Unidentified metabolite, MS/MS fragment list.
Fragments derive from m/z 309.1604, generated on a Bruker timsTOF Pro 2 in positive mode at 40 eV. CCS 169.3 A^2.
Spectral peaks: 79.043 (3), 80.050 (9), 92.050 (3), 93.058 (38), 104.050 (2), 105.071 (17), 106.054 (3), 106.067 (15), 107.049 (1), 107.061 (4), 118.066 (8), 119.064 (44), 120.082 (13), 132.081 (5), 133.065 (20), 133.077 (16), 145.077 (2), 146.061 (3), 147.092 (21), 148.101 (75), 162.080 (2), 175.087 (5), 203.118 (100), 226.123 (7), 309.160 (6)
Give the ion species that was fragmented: [M+H]+
Which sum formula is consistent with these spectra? C19H20N2O2
Which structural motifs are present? amide; benzene ring; pyridine
Candidate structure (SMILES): O=C(C1CCc2ccccc2O1)N(Cc1ccncc1)C1CC1
